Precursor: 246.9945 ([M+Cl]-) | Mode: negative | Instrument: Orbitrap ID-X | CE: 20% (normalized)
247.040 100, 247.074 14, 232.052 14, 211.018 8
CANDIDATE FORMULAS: C6H10FO5P (+0.5 ppm), C8H8N2O3S (-2.2 ppm), C8H5F5O (-4.5 ppm); 8 CHNOPSFCl formulas within 5 ppm
FORMULA: C8H8N2O3S
PRECURSOR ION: C8H8ClN2O3S-
